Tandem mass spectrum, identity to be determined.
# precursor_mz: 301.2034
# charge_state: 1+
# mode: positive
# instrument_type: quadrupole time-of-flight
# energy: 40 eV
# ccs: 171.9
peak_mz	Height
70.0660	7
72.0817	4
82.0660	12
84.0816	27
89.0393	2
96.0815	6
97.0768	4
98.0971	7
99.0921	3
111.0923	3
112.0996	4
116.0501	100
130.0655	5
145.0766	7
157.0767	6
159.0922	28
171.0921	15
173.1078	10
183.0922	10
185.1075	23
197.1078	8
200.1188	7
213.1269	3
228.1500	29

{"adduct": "[M+H]+", "formula": "C17H24N4O", "groups": "amide, tertiary amine, nitrile, benzene ring", "name": "2-{4-[(3-cyanophenyl)methyl]-1,4-diazepan-1-yl}-N,N-dimethylacetamide", "smiles": "CN(C)C(=O)CN1CCCN(Cc2cccc(C#N)c2)CC1"}
